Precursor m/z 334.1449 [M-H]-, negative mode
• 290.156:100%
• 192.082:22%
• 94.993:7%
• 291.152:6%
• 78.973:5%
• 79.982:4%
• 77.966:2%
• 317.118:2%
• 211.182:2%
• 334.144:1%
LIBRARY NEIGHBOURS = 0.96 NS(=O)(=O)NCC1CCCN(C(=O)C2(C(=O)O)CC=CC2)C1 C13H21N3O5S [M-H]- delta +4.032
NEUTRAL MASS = 335.1515
CANDIDATE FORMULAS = C19H23F2NS (+0.7 ppm), C13H25N3O5S (+2.0 ppm), C15H23F2NO5 (-6.7 ppm), C16H27F2NS2 (-9.3 ppm); 44 CHNOPSFCl formulas within 10 ppm
FORMULA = C13H25N3O5S
NEUTRAL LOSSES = CO2 (carbon dioxide) to 290.156
SMILES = CCC(CC)(C(=O)O)C(=O)N1CCCC(CNS(N)(=O)=O)C1
INSTRUMENT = Bruker timsTOF Pro 2
COLLISION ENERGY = stepped 20/40/60 eV
CCS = 171.9
